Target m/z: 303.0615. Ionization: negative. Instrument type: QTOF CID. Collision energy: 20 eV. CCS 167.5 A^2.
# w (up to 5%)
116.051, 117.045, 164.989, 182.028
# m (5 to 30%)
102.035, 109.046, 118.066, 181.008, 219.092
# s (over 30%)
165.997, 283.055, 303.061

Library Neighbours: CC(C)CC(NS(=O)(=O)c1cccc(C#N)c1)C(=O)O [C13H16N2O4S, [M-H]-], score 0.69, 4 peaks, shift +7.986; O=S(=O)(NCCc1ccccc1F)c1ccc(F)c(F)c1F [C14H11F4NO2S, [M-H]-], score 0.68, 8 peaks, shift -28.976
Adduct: [M-H]-
Candidate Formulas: C13H7F3N6 (+1.1 ppm), C15H13FN2O2S (+2.0 ppm), C7H18ClN4O5P (-5.1 ppm), C16H14FO3P (+7.6 ppm); 64 CHNOPSFCl formulas within 10 ppm
Formula: C15H13FN2O2S
Smiles: c1ccc(F)c(CCNS(=O)(=O)c2cccc(C#N)c2)c1
